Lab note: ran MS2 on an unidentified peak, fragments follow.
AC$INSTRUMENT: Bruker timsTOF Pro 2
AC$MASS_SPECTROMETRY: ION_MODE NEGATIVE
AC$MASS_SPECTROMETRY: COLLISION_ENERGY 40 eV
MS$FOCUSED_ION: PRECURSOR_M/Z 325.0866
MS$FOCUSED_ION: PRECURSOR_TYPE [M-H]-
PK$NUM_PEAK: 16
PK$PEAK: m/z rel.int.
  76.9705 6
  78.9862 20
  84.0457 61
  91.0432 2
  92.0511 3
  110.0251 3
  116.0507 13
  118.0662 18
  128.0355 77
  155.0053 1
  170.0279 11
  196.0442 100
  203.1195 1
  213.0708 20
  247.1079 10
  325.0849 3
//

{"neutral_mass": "326.0936", "precursor_ion": "C14H17N2O5S-", "fragments": "196.0442 C9H10NO2S-; 128.0355 C5H6NO3-; 84.0457 C4H6NO-", "formula": "C14H18N2O5S", "rdbe": "7", "groups": "carboxylic acid; amide; aniline nitrogen; sulfonamide; benzene ring", "smiles": "CC(NC(=O)C1CC1C(=O)O)c1ccccc1NS(C)(=O)=O"}
